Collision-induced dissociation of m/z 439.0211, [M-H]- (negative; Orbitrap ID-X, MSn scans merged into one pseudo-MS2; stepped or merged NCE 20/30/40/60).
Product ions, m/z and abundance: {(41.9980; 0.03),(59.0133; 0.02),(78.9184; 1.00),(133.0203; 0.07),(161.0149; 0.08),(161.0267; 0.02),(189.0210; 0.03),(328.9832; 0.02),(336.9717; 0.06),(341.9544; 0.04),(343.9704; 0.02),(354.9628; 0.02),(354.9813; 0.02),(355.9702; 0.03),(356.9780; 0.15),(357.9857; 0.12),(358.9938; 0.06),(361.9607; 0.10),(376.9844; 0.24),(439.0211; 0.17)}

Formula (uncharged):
C17H15BrF2N4O3
Exam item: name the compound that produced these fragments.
Binimetinib
Proposed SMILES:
c1(F)cc(Br)ccc1Nc1c(C(=O)NOCCO)cc2c(ncn2C)c1F
